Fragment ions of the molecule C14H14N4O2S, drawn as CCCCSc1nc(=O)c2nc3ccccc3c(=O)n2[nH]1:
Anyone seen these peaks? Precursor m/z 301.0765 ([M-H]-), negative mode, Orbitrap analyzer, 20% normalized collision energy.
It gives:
170.035 0.06, 213.040 0.43 (C10H5N4O2-), 245.012 0.13 (C10H5N4O2S-), 301.074 1.00 (C14H13N4O2S-)
